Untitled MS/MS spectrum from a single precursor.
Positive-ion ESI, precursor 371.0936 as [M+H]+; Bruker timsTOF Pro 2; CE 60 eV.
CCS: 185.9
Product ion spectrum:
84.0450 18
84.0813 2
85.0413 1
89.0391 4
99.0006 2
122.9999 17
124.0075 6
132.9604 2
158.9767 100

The [M+H]+ assignment implies a neutral mass of 371.0936 - 1.0073 = 370.0863 Da.
Note: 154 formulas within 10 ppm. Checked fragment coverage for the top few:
C13H21ClFN2O5P +0.7 ppm, 99%
C15H19ClN4O3S -0.9 ppm, 99%
C10H20Cl2N8OS +1.5 ppm, 99%
C10H16F2N6O5S -2.1 ppm, 99%
C17H20Cl2N2O3 +3.3 ppm, 99%
Parsimony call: C17H20Cl2N2O3 (+3.3 ppm, RDBE 8) beats C15H19ClN4O3S, which covers the fragments equally but needs more heteroatom kinds.
Formulas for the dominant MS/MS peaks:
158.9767 C7H5Cl2+, loss of C10H16N2O3
124.0075 C7H5Cl+, loss of C10H16ClN2O3
122.9999 C7H4Cl+, loss of C10H17ClN2O3
89.0391 C7H5+, loss of C10H16Cl2N2O3
84.0450 C4H6NO+, loss of C13H15Cl2NO2
Bond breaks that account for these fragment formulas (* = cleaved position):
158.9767 *Cc1ccc(Cl)c(Cl)c1
84.0450 *C1CCC(=O)N1
Our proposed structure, O=C1CCC(C(=O)N2CCC(OCc3ccc(Cl)c(Cl)c3)CC2)N1, matches the formula C17H20Cl2N2O3.
